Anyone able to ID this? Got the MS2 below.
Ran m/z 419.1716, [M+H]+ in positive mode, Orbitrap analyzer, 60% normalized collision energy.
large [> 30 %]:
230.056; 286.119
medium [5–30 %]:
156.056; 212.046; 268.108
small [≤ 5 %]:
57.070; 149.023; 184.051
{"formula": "C23H22N4O4", "smiles": "n1c(C(=O)Nc2ccc3c(c2)OCCO3)cc2c(=O)n(CC(C)C)c3ccccc3n12", "name": "N-(2,3-DIHYDRO-1,4-BENZODIOXIN-6-YL)-5-(2-METHYLPROPYL)-4-OXO-4H,5H-PYRAZOLO[1,5-A]QUINOXALINE-2-CARBOXAMIDE"}
